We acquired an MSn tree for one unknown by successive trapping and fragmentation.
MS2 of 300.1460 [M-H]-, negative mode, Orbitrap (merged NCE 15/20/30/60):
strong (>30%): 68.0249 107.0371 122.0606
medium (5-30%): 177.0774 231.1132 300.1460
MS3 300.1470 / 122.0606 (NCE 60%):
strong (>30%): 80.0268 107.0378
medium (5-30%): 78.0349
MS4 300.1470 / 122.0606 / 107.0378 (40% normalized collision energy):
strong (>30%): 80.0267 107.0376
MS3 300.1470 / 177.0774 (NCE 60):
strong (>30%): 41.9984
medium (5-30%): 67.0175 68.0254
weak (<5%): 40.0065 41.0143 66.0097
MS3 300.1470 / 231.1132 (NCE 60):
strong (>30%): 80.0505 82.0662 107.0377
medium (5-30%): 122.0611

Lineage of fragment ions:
C15H18N5O2-, minus C8H10N4O gives C7H8NO-, minus CH3 gives C6H5NO-
C15H18N5O2-, minus C7H9NO gives C8H9N4O-
C15H18N5O2-, minus C2H3N3 gives C13H15N2O2-
formula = C15H19N5O2
smiles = COc1cccc(NC(=O)N2CCCC2Cn2cncn2)c1
